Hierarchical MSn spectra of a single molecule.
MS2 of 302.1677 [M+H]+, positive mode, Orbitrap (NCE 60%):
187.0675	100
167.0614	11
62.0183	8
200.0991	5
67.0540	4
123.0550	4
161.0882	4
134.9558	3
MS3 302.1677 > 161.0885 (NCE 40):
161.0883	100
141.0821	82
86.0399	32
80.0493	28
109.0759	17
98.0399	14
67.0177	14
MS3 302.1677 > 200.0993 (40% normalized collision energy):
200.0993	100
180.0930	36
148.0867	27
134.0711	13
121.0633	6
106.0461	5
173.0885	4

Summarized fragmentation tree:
C14H22F2N3O2+ -(C7H11NO2)-> C7H11F2N2+
C14H22F2N3O2+ -(C5H10O2)-> C9H12F2N3+
Question: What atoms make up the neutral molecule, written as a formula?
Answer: C14H21F2N3O2
Question: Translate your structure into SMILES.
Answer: N(C)(C(=O)c1c(C)nn(CC(F)F)c1C)C1CCCOC1
